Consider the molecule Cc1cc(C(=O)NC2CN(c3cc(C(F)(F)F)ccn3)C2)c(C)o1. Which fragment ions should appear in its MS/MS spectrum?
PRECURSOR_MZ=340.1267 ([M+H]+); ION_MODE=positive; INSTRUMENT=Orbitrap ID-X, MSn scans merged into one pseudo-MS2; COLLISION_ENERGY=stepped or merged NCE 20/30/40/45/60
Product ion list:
ABUNDANT (> 30 %):
340.126, 201.063, 123.044
LESS ABUNDANT (5–30 %):
219.074, 175.048, 164.032, 53.039, 43.018
